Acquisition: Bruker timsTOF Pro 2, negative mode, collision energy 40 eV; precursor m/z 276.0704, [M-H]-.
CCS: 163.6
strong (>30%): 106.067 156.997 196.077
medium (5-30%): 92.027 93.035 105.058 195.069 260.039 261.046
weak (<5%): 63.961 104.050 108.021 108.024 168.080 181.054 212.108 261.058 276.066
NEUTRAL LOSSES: CH3 (a methyl radical) to 261.046
FORMULA: C14H15NO3S
NAME: 3-methoxy-N-(4-methylphenyl)benzene-1-sulfonamide
SMILES: COc1cccc(S(=O)(=O)Nc2ccc(C)cc2)c1
